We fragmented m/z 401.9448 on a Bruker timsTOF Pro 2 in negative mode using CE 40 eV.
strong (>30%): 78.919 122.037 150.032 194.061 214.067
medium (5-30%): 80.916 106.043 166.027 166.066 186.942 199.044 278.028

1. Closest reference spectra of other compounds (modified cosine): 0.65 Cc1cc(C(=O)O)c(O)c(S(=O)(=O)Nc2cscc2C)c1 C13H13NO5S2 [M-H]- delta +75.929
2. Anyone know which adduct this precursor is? [M-H]-
3. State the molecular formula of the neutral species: C14H11BrFNO5S
4. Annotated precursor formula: C14H10BrFNO5S-
5. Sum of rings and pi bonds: 9
6. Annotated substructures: carboxylic acid; phenol; aniline nitrogen; sulfonamide; benzene ring; aryl fluoride; aryl bromide
7. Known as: 3-[(2-bromo-4-fluorophenyl)sulfamoyl]-2-hydroxy-5-methylbenzoic acid
8. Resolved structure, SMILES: O=C(O)c1cc(C)cc(S(=O)(=O)Nc2ccc(F)cc2Br)c1O
